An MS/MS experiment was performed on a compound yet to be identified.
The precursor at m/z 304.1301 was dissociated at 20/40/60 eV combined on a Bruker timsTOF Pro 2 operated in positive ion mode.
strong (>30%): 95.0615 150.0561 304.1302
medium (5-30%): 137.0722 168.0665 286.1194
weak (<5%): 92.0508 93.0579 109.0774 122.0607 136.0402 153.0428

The [M+H]+ assignment implies a neutral mass of 304.1301 - 1.0073 = 303.1228 Da.
36 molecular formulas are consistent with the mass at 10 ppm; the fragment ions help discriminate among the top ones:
C12H18FN3O5 -0.7 ppm, 100%
C13H22NO5P -2.4 ppm, 100%
C15H17N3O4 +3.0 ppm, 100%
C10H18ClN7O2 +5.8 ppm, 100%
Fragment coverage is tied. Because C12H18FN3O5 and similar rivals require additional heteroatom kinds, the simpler C15H17N3O4 is chosen (+3.0 ppm; RDBE 9).
Given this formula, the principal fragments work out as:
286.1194 C15H16N3O3+, loss of water (H2O)
168.0665 C8H10NO3+, loss of C7H8N2O
150.0561 C8H8NO2+, loss of C7H10N2O2
137.0722 C7H9N2O+, loss of C8H9NO3
95.0615 C5H7N2+, loss of C10H11NO4
In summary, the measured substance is COc1cc(C(=O)O)ccc1NC(=O)CCc1cnn(C)c1, of composition C15H17N3O4.
A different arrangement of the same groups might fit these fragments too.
